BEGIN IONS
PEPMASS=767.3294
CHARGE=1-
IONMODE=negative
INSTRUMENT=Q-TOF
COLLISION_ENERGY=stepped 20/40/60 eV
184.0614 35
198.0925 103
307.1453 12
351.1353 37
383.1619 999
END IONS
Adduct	[2M-H]-
Formula	C21H24N2O5
Smiles	COC1(CNC(=O)c2cccn(Cc3cccc(C)c3)c2=O)CC(C(=O)O)C1
